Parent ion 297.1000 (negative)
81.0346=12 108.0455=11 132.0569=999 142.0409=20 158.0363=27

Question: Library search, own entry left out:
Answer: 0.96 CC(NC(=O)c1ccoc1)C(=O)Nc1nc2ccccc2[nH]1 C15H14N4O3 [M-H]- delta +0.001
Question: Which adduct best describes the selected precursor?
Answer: [M-H]-
Question: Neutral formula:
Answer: C15H14N4O3
Question: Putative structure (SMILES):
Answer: Cc1occc1C(=O)NCC(=O)Nc1nc2ccccc2[nH]1
Question: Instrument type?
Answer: Bruker timsTOF Pro 2
Question: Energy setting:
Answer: 60 eV
Question: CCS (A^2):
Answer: 172.8
